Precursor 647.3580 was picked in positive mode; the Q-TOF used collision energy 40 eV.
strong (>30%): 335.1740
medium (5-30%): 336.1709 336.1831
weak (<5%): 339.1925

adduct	[2M+Na]+
formula	C19H24N2O2
